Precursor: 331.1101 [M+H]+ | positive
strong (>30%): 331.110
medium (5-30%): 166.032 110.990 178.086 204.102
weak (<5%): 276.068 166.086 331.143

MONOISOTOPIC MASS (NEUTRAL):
330.1038
Which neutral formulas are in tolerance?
C12H25Cl2N2O2P (-0.7 ppm), C20H14F4 (-1.0 ppm), C17H18N2O3S (-3.0 ppm); 38 CHNOPSFCl formulas within 5 ppm
Elemental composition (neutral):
C17H18N2O3S
Give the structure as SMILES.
c1cc(C(=O)N2CC(Oc3cc(C)n(C4CC4)c(=O)c3)C2)cs1
Instrument:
Orbitrap ID-X
Which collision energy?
15% (normalized)
